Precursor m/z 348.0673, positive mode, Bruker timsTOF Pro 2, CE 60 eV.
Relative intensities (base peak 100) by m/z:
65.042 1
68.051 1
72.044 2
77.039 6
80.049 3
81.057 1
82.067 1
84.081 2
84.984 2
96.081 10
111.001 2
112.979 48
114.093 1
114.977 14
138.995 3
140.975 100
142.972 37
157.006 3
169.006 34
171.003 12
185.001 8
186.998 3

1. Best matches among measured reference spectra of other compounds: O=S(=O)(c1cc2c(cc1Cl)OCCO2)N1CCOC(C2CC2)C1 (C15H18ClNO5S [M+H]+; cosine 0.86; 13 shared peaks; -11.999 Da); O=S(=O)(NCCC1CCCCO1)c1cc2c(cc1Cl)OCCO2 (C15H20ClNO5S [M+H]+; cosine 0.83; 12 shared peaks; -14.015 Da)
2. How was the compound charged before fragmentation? [M+H]+
3. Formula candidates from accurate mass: C17H11F2NO5 (-1.5 ppm), C14H18ClNO5S (+1.7 ppm), C15H20Cl2NO2P (-2.4 ppm), C15H11ClFN5O2 (+4.3 ppm), C18H7F2N5O (-5.3 ppm); 102 CHNOPSFCl formulas within 10 ppm
4. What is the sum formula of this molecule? C14H18ClNO5S
5. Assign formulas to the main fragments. 169.006 C8H6ClO2+; 140.975 C6H2ClO2+; 112.979 C5H2ClO+
6. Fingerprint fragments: 77.039 = phenyl
7. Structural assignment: CC1CN(S(=O)(=O)c2cc3c(cc2Cl)OCCO3)CC1CO
